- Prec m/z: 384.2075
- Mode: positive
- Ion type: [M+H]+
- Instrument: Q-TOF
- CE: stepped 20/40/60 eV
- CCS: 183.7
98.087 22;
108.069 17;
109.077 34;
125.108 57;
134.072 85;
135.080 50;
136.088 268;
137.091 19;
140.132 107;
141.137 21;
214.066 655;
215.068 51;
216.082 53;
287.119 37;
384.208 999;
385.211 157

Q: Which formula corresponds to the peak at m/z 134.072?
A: C7H8N3+
Q: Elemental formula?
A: C17H29N5O3S
Q: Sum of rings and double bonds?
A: 6
Q: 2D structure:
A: CC(C)N1CCCN(C(=O)C2c3cnn(C)c3CCN2S(C)(=O)=O)CC1
Q: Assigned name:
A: 1-{5-methanesulfonyl-1-methyl-1H,4H,5H,6H,7H-pyrazolo[4,3-c]pyridine-4-carbonyl}-4-(propan-2-yl)-1,4-diazepane
